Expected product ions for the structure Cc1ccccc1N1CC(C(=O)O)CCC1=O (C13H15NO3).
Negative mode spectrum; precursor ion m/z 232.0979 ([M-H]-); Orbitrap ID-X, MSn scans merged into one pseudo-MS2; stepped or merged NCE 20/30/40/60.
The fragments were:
big peaks at m/z 188.1075.
mid-size peaks at m/z 81.0343, 106.0660, 132.0452, 232.0971.
small peaks at m/z 41.0030, 69.0343, 113.0240, 146.0607.
